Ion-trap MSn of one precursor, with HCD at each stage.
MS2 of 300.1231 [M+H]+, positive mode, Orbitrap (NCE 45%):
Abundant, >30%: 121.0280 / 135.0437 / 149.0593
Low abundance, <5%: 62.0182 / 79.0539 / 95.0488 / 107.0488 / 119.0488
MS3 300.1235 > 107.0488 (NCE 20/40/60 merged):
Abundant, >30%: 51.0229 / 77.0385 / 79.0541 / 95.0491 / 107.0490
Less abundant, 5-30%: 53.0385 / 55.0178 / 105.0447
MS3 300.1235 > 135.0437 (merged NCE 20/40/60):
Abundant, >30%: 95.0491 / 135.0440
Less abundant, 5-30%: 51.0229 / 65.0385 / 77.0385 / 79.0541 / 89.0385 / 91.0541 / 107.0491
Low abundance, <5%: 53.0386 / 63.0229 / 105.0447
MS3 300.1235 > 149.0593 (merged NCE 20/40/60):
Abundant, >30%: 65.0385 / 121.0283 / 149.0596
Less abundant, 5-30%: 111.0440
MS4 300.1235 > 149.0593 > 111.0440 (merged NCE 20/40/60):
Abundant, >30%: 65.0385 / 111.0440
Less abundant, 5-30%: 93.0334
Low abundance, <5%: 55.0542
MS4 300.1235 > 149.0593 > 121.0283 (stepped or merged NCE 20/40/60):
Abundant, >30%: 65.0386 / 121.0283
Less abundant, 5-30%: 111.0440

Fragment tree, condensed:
C17H18NO4+ -(C10H11NO3)-> C7H7O+
C17H18NO4+ -(C9H11NO2)-> C8H7O2+
C17H18NO4+ -(C8H9NO2)-> C9H9O2+ -(C3H2)-> C6H7O2+
C17H18NO4+ -(C8H9NO2)-> C9H9O2+ -(C2H4)-> C7H5O2+
Give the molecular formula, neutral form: C17H17NO4
2D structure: CCOc1ccc(C(=O)NCc2cccc(C(=O)O)c2)cc1
